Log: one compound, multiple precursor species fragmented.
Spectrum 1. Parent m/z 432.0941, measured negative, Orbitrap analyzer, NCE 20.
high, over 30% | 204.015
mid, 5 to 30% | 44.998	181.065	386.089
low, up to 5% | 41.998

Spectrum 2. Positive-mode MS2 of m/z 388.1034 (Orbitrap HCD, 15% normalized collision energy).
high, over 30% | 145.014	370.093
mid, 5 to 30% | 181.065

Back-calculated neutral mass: 387.0959 from 432.0941 as [M+HCOO]-; 387.0961 from 388.1034 as [M+H]+.
From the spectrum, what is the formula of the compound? C20H21NO3S2. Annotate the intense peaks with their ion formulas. from the [M+H]+ precursor, 370.093 C20H20NO2S2+, 181.065 C13H9O+, 145.014 C6H9S2+. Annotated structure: O=C(NCC1(O)CSCCSC1)C1c2ccccc2Oc2ccccc21. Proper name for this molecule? N-[(6-hydroxy-1,4-dithiepan-6-yl)methyl]-9H-xanthene-9-carboxamide.
